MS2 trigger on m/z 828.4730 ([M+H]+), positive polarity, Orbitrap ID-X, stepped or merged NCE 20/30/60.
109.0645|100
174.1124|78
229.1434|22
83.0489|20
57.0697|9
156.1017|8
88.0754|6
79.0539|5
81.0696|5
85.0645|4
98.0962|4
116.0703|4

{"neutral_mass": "827.4667", "formula": "C42H69NO15", "precursor_ion": "C42H70NO15+", "diagnostic_ions": "57.0697 = butyl cation", "class": "Carbohydrates and carbohydrate conjugates", "name": "josamycin", "smiles": "COC1C(OC(C)=O)CC(=O)OC(C)CC=CC=CC(O)C(C)CC(CC=O)C1OC1OC(C)C(OC2CC(C)(O)C(OC(=O)CC(C)C)C(C)O2)C(N(C)C)C1O"}
